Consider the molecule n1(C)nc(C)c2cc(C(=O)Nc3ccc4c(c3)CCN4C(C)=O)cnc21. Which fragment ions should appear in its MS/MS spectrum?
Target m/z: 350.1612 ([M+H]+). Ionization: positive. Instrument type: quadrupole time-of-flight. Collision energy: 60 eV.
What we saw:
M/Z	relative abundance	annotation
78.0349	7
92.0504	7	C6H6N+
105.0454	11
119.0616	24	C7H7N2+
131.0483	8	C9H7O+
133.0766	9	C8H9N2+
146.0724	100	C8H8N3+
174.0679	81	C9H8N3O+
